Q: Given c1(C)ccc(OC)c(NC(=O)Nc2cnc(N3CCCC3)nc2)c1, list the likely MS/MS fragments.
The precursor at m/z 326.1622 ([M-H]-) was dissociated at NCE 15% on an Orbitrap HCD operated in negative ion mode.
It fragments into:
<mz_values>163.099 136.077 326.163 121.053</mz_values>
<intensity_values>100 82 27 15</intensity_values>
